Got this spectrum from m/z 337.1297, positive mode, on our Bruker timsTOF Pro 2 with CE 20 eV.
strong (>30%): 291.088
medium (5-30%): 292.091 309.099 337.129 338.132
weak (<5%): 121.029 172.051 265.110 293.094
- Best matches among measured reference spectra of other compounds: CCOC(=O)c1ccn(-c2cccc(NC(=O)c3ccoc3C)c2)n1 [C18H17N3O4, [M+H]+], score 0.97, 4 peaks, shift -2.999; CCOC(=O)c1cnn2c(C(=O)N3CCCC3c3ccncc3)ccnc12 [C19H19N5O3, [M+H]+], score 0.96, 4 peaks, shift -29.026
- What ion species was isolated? [M+H]+
- Molecular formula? C18H16N4O3
- Main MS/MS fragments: 309.099 C16H13N4O3+, 291.088 C16H11N4O2+, 121.029 C7H5O2+
- Loss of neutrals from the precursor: C2H4 (ethylene) to 309.099, C2H6O (ethanol) to 291.088
- Please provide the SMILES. O=C(Nc1ccc(C(=O)OCC)cc1)c1cccc(-n2cncn2)c1
- Known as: ethyl 4-[3-(1H-1,2,4-triazol-1-yl)benzamido]benzoate
